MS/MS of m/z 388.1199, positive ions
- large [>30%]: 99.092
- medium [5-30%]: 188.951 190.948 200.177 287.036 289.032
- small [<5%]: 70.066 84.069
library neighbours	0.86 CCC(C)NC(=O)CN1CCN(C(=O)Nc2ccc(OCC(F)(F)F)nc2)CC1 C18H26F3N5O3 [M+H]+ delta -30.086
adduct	[M+H]+
formula	C17H23Cl2N3O3
fragments	287.036 C12H13Cl2N2O2+; 200.177 C10H22N3O+; 188.951 C7H3Cl2O2+; 99.092 C5H11N2+; 70.066 C4H8N+
groups	amide, phenol, tertiary amine, benzene ring, piperazine, aryl chloride
smiles	CCC(C)NC(=O)CN1CCN(C(=O)c2c(O)cc(Cl)cc2Cl)CC1
instrument	Bruker timsTOF Pro 2
collision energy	40 eV
ccs	198.9
